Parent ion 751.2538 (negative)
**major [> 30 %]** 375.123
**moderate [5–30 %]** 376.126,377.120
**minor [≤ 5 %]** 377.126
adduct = [2M-H]-
formula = C18H21ClN4O3
instrument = Bruker timsTOF Pro 2
collision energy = 40 eV
ccs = 263.4
